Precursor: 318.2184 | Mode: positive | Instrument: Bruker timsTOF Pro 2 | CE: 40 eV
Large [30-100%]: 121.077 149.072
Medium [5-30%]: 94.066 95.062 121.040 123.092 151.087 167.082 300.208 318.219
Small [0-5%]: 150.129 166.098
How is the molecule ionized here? [M+H]+. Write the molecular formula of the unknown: C18H27N3O2. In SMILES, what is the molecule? CCNc1cc(C(=O)N2CCCC2C2CCCCC2O)ccn1.
